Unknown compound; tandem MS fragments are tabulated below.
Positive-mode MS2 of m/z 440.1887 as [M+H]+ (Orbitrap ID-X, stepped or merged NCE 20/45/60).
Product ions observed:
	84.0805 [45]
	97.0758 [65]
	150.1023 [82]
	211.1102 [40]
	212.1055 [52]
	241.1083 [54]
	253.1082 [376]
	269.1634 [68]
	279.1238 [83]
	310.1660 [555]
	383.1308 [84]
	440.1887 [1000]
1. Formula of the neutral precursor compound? C23H23F2N5O2
2. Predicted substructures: amide; tertiary amine; aniline nitrogen; benzene ring; piperazine; aryl fluoride
3. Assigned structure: c1ccc(NC(=O)COc2ccc(F)cc2F)cc1-c1ccc(N2CCN(C)CC2)nn1
